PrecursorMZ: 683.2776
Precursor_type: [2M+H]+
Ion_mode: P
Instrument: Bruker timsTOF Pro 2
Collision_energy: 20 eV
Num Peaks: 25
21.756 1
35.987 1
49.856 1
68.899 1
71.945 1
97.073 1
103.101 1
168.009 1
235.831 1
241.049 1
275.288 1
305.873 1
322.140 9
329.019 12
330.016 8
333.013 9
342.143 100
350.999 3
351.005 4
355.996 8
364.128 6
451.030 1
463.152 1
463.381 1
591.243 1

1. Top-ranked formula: C16H18F3N3O2
2. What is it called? 3-[(3-methyl-1,2-oxazol-5-yl)methyl]-1-{1-[4-(trifluoromethyl)phenyl]propan-2-yl}urea
3. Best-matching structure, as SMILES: Cc1cc(CNC(=O)NC(C)Cc2ccc(C(F)(F)F)cc2)on1
